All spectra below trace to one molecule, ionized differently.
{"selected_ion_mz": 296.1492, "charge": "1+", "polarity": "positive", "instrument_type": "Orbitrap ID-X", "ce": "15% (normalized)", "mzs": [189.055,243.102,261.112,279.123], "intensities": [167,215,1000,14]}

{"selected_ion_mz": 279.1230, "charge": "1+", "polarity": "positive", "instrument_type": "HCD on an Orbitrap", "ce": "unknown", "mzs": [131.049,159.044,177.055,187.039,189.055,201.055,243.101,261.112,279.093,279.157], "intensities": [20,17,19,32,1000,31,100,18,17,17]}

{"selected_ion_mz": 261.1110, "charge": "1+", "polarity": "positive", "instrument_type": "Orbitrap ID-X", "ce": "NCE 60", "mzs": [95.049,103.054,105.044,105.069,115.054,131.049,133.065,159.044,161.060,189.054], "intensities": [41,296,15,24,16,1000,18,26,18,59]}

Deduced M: 278.1154 from 296.1492 as [M+NH4]+; 278.1157 from 279.1230 as [M+H]+; 278.1143 from 261.1110 as [M+H-H2O]+.
Formula	C15H18O5
Fragments	from the [M+H-H2O]+ precursor, 189.054 C11H9O3+, 131.049 C9H7O+, 103.054 C8H7+
Smiles	COc1ccc2ccc(=O)oc2c1CC(O)C(C)(C)O
